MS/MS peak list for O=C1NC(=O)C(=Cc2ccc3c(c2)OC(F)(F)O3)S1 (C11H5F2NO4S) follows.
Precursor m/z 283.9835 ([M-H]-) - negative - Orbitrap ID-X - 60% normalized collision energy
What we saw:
41.9981;100,118.9958;39,134.9907;17,137.0062;48,146.9906;43,181.0099;16,212.9823;36
